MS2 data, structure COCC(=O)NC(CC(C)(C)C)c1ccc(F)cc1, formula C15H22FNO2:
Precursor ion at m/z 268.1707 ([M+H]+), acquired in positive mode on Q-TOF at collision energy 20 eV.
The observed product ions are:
| mz | int [%] | label |
| :-: | :-: | :-: |
| 90.055 | 51 | C3H8NO2+ |
| 103.054 | 2 | C8H7+ |
| 109.045 | 73 | C7H6F+ |
| 123.061 | 100 | C8H8F+ |
| 179.123 | 12 | C12H16F+ |
